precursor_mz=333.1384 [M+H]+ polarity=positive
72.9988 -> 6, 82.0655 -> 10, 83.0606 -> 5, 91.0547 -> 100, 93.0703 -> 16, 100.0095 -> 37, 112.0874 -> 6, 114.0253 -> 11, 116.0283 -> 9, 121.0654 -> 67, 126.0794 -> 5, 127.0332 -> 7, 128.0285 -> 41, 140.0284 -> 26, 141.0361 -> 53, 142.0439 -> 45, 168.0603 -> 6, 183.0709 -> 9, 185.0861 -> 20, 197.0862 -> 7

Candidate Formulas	C16H20N4O2S (+1.3 ppm), C21H17FN2O (-4.1 ppm), C15H25ClN2O2S (-4.2 ppm), C9H21FN4O8 (-9.7 ppm); 64 CHNOPSFCl formulas within 10 ppm
Formula	C16H20N4O2S
Smiles	Cc1nsc(N2CCN(C(=O)COc3ccccc3C)CC2)n1
Name	1-[4-(3-methyl-1,2,4-thiadiazol-5-yl)piperazin-1-yl]-2-(2-methylphenoxy)ethan-1-one
Instrument	Bruker timsTOF Pro 2
Collision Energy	40 eV
Ccs	170.7
